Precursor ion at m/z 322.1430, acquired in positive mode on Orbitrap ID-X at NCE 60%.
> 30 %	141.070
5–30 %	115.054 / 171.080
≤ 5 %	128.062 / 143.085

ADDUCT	[M+H]+
PRECURSOR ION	C20H20NO3+
FRAGMENTS	171.080 C12H11O+; 143.085 C11H11+; 141.070 C11H9+; 115.054 C9H7+
FORMULA	C20H19NO3
GROUPS	methoxy, secondary amine, benzene ring
SMILES	COc1ccc2ccccc2c1CNCc1ccc2c(c1)OCO2
NAME	1-(1,3-benzodioxol-5-yl)-N-[(2-methoxynaphthalen-1-yl)methyl]methanamine
